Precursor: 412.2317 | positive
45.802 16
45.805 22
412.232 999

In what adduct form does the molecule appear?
[M+H]+
Suggest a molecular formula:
C20H28F3N5O
Instrument:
Orbitrap ID-X
Collision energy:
15% (normalized)
